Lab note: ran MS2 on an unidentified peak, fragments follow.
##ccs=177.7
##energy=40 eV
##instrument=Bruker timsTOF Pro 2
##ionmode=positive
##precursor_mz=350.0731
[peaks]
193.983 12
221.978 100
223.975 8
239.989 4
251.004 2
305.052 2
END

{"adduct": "[M+H]+", "neutral_mass": "349.0652", "precursor_ion": "C16H17ClN3O2S+", "fragments": "221.978 C10H5ClNOS+; 193.983 C9H5ClNS+", "formula": "C16H16ClN3O2S", "rdbe": "10", "groups": "amide, benzene ring, piperidine, thiazole, aryl chloride", "smiles": "NC(=O)C1CCN(C(=O)c2csc(-c3cccc(Cl)c3)n2)CC1"}
